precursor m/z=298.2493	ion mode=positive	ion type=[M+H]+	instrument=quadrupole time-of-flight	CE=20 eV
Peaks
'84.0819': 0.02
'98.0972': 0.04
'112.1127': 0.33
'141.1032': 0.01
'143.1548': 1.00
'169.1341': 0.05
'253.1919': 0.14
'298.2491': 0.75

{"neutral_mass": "297.2416", "precursor_ion": "C16H32N3O2+", "fragments": "253.1919 C14H25N2O2+, 143.1548 C8H19N2+, 112.1127 C7H14N+", "neutral_losses": "C2H7N (dimethylamine or ethylamine) to 253.1919", "formula": "C16H31N3O2", "rdbe": "3", "groups": "alcohol, tertiary amine, urea", "smiles": "CN(CC1(N(C)C)CCC1)C(=O)NC1CCCC1CCO"}
